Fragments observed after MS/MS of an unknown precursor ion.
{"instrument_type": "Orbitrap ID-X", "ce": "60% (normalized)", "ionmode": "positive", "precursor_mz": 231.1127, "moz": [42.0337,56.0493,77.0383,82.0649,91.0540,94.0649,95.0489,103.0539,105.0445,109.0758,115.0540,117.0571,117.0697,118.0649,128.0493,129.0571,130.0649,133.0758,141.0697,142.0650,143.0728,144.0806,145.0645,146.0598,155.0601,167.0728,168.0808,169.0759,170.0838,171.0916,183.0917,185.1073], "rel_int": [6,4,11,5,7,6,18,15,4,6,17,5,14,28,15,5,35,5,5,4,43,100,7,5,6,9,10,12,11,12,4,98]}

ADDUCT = [M+H]+
FORMULA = C13H14N2O2
SMILES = Cc1nn(-c2ccccc2)c(C)c1CC(=O)O
